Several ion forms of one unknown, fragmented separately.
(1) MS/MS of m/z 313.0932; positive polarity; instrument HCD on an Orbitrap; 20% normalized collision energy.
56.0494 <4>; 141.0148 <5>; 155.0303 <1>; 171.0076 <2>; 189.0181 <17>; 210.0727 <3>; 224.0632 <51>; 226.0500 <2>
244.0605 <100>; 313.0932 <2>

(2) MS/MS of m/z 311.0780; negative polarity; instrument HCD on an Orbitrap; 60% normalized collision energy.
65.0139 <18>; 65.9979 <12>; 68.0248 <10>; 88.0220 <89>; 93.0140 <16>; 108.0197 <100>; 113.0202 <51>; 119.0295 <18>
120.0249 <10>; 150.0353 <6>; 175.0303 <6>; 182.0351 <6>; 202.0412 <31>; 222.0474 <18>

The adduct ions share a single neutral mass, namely 312.0859 from 313.0932 as [M+H]+; 312.0853 from 311.0780 as [M-H]-.
Q: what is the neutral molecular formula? C13H14F2N4OS
Which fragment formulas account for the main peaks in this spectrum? from the [M+H]+ precursor, 244.0605 C11H12F2NOS+; 224.0632 C10H8F2N3O+; 141.0148 C7H3F2O+
Enter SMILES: CC(C(N)=S)C(O)(Cn1cncn1)c1cc(F)ccc1F
